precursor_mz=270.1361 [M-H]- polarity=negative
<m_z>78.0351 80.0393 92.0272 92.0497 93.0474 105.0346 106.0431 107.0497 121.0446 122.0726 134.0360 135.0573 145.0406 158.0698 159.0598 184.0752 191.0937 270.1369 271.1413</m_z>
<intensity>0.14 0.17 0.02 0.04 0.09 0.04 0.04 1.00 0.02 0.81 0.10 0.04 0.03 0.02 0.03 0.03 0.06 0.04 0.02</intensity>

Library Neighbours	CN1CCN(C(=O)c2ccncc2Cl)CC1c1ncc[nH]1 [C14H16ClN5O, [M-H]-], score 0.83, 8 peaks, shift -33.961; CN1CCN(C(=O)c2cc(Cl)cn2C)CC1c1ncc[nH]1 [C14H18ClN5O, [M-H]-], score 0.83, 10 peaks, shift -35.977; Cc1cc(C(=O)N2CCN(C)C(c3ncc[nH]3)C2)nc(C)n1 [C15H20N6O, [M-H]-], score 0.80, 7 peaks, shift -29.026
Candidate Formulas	C14H17N5O (+0.2 ppm), C11H18FN5O2 (-4.0 ppm), C9H17F4N5 (+5.0 ppm), C11H23F2NO2S (+6.0 ppm); 13 CHNOPSFCl formulas within 10 ppm
Formula	C14H17N5O
Groups	amide; tertiary amine; pyridine; piperazine; imidazole
Smiles	CN1CCN(C(=O)c2ccncc2)CC1c1ncc[nH]1
Instrument	Bruker timsTOF Pro 2
Collision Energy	40 eV
Ccs	159.9
